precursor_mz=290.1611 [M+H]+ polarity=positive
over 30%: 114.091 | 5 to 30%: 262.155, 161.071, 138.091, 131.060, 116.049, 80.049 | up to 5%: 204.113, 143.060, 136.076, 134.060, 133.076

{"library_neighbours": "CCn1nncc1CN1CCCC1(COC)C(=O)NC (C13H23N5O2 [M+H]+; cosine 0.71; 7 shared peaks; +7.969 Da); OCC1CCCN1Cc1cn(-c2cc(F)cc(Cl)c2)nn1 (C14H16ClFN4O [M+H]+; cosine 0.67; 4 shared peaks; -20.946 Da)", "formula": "C14H19N5O2", "precursor_ion": "C14H20N5O2+", "fragments": "114.091 C6H12NO+; 80.049 C5H6N+", "groups": "alcohol; tertiary amine; pyridine; morpholine", "smiles": "c1cc(-n2cc(CN3CCOCC3C)nn2)cc(CO)n1", "instrument": "Orbitrap ID-X", "collision_energy": "NCE 30%"}
